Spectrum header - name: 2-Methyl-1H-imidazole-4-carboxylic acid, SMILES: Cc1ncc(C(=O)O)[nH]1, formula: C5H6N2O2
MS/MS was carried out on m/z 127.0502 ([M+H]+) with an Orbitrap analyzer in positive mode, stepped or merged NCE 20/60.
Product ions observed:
> 30 %: 127.0499 [C5H7N2O2+] | 5–30 %: 54.0336,66.0335 [C4H4N+],81.0444 [C4H5N2+],109.0394 [C5H5N2O+] | ≤ 5 %: 41.0259
